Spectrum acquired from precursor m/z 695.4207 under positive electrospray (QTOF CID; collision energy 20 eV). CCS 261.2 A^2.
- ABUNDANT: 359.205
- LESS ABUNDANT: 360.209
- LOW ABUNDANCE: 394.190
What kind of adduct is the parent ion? [2M+Na]+. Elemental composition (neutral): C17H28N4O3. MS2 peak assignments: 359.205 C17H28N4NaO3+.
